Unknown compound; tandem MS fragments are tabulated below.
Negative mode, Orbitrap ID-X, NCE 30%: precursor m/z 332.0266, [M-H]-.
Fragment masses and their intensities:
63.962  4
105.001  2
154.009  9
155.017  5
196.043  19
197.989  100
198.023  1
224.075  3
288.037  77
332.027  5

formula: C12H15NO6S2
smiles: Cc1cc(C(=O)O)ccc1S(=O)(=O)N1CCS(=O)(=O)CC1
